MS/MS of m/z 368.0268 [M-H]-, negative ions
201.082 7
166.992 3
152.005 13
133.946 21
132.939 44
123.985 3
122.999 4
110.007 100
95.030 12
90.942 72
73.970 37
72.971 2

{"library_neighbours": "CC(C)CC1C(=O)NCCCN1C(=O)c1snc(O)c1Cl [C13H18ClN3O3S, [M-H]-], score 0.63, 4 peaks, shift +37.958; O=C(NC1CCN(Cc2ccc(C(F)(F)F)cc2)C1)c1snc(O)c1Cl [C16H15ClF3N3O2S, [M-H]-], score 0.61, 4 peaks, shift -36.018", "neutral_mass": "369.0350", "formula": "C15H13ClFN3O3S", "precursor_ion": "C15H12ClFN3O3S-", "smiles": "O=C(NC1CCN(Cc2ccc(F)cc2)C1=O)c1snc(O)c1Cl", "name": "4-chloro-N-{1-[(4-fluorophenyl)methyl]-2-oxopyrrolidin-3-yl}-3-hydroxy-1,2-thiazole-5-carboxamide", "instrument": "Bruker timsTOF Pro 2", "collision_energy": "60 eV", "ccs": "189.3"}
